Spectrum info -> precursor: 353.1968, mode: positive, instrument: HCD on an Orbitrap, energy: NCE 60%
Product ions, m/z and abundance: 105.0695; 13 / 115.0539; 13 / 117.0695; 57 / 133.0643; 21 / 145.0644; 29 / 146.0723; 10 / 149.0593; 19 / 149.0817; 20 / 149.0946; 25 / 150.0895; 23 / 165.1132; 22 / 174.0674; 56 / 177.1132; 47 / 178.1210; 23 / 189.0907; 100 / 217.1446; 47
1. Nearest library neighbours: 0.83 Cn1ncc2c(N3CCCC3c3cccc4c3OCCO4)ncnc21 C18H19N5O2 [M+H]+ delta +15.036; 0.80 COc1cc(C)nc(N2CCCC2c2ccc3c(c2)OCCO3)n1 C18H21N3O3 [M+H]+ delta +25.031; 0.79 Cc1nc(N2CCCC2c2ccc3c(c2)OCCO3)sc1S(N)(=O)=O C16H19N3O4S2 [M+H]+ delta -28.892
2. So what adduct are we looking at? [M+H]+
3. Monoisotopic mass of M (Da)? 352.1899
4. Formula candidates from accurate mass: C20H24N4O2 (-1.1 ppm), C13H21FN10O (+3.2 ppm), C15H27F3N4S (-3.8 ppm); 20 CHNOPSFCl formulas within 5 ppm
5. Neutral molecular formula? C20H24N4O2
6. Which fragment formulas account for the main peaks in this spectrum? 217.1446 C12H17N4+; 189.0907 C12H13O2+; 178.1210 C9H14N4+; 177.1132 C9H13N4+; 150.0895 C7H10N4+; 149.0946 C8H11N3+; 145.0644 C10H9O+; 117.0695 C9H9+
7. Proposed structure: c1nc(N2CCCC2)cc(N2CCCC2c2ccc3c(c2)OCCO3)n1
